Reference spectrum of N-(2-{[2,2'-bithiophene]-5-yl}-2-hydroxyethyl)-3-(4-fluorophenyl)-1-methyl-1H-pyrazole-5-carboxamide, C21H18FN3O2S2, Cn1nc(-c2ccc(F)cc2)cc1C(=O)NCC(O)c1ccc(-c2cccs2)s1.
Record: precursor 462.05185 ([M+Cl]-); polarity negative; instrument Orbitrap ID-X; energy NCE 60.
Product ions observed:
[54.03436, 8.1];[56.97988, 8.8];[84.00844, 100.0] <C3H2NO2->;[164.98288, 19.8];[175.06679, 7.8]
